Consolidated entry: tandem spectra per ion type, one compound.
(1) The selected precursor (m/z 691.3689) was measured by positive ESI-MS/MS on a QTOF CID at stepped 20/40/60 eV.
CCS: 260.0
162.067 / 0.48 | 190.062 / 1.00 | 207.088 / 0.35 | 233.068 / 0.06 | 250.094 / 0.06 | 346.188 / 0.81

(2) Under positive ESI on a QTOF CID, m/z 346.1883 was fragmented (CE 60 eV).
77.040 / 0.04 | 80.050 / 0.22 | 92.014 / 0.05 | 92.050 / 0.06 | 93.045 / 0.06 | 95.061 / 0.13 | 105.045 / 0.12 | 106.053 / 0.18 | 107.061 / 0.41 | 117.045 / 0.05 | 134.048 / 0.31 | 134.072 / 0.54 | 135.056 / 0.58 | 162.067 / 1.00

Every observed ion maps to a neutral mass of 345.1808 from 691.3689 as [2M+H]+; 345.1810 from 346.1883 as [M+H]+.
FORMULA	C17H23N5O3
FRAGMENTS	from the [2M+H]+ precursor, 346.188 C17H24N5O3+; 250.094 C10H12N5O3+; 207.088 C9H11N4O2+; 190.062 C9H8N3O2+; 162.067 C8H8N3O+
SMILES	Cc1nn(CC(=O)NC(=O)NC2CCCCC2C)c(=O)c(C#N)c1C
